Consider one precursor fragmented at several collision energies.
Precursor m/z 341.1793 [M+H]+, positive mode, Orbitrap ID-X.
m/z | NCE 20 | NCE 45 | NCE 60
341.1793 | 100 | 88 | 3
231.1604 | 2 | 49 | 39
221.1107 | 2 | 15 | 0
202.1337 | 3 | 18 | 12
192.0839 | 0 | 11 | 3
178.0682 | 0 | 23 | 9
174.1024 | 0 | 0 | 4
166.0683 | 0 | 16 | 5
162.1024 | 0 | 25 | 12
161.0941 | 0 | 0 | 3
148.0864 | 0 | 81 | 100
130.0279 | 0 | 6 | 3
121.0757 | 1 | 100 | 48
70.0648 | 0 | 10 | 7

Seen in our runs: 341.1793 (C19H25N4S+) tops the low-energy scan, 148.0864 (C8H10N3+) tops the high-energy scan.
Q: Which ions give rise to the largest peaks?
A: 231.1604 C13H19N4+, 221.1107 C12H17N2S+, 202.1337 C12H16N3+, 192.0839 C11H14NS+, 178.0682 C10H12NS+, 166.0683 C9H12NS+, 162.1024 C9H12N3+, 148.0864 C8H10N3+
Q: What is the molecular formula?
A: C19H24N4S
Q: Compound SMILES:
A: c1nc(C2CC2)cc(N2CCC(N3CCc4sccc4C3)CC2)n1
